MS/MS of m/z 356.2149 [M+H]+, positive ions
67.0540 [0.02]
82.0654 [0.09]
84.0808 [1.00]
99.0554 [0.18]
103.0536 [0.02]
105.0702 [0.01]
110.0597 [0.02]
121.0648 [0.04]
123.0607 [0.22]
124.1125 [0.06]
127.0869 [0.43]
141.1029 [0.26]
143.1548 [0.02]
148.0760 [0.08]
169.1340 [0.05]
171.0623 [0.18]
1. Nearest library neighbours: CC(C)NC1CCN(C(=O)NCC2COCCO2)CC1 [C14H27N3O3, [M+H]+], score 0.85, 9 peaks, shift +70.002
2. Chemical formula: C18H27F2N3O2
3. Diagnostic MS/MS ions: 84.0808 = tetrahydropyridinium (piperidine type)
4. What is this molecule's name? N-{[2-(difluoromethoxy)-5-methylphenyl]methyl}-4-[(propan-2-yl)amino]piperidine-1-carboxamide
5. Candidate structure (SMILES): Cc1ccc(OC(F)F)c(CNC(=O)N2CCC(NC(C)C)CC2)c1
6. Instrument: Bruker timsTOF Pro 2
7. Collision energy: 40 eV
8. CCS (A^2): 176.0
